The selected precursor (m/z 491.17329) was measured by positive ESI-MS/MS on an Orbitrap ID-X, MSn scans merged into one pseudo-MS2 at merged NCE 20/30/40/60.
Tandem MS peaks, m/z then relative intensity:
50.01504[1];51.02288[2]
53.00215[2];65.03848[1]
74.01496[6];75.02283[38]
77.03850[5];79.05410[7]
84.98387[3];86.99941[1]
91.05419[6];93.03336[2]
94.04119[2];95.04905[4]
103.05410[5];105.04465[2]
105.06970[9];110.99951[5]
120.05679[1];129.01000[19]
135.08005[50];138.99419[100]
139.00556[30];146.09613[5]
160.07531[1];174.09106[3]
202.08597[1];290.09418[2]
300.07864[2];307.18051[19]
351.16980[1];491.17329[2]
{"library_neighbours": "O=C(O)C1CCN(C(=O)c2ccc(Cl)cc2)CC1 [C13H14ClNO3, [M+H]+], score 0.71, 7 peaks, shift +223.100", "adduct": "[M+H]+", "candidate_formulas": "C28H27ClN2O4 (+0.2 ppm), C21H33Cl2N4O3P (-1.5 ppm), C24H25F3N4O2S (+2.0 ppm), C19H33Cl2FN2O7 (+2.3 ppm), C17H29ClF2N4O8 (+3.7 ppm); 186 CHNOPSFCl formulas within 5 ppm", "formula": "C28H27ClN2O4", "precursor_ion": "C28H28ClN2O4+", "diagnostic_ions": "91.05419 = benzyl/tropylium, 77.03850 = phenyl", "rdbe": "16", "smiles": "CCc1ccc(N2C(=O)CC(N(CCc3ccc(OC)cc3)C(=O)c3ccc(Cl)cc3)C2=O)cc1"}
